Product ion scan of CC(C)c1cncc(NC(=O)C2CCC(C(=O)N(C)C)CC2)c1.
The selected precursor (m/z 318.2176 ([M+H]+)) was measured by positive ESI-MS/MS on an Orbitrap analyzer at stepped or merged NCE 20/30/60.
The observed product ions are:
peakList <- data.frame(mz = c(72.044, 147.056, 154.123, 176.107, 182.117, 203.118, 245.165, 318.217),
  I = c(100, 38, 62, 29, 91, 79, 14, 48),
  label = c("C3H6NO+", "C8H7N2O+", "C9H16NO+", "C11H14NO+", "C10H16NO2+", "C12H15N2O+", "C15H21N2O+", "C18H28N3O2+"))
